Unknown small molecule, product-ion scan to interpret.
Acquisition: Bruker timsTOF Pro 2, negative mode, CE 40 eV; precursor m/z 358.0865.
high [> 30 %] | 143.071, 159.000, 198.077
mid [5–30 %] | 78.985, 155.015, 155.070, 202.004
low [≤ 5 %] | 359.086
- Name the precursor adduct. [M-H]-
- Enter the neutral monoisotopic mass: 359.0936
- Precursor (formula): C16H18ClFNO5-
- Assign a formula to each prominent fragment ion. 198.077 C9H12NO4-, 155.070 C8H11O3-, 143.071 C7H11O3-
- How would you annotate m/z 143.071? C7H11O3-
- Which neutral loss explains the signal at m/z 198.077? C7H6ClFO
- What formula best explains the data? C16H19ClFNO5
- Rings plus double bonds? 7
- Deduced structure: c1(F)cc(OC)cc(Cl)c1C(=O)NCC(C(=O)O)C1CCOCC1
